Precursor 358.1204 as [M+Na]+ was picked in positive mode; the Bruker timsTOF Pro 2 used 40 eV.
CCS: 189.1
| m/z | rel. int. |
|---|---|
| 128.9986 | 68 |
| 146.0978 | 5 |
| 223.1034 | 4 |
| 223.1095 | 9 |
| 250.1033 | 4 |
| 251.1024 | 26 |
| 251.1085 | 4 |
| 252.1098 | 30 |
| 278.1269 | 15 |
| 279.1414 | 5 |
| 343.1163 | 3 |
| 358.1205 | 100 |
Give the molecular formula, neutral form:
C16H21N3O3S
What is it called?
N-[1-(2-methanesulfonylethyl)-1H-pyrazol-3-yl]-4-(propan-2-yl)benzamide
What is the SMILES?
CC(C)c1ccc(C(=O)Nc2ccn(CCS(C)(=O)=O)n2)cc1
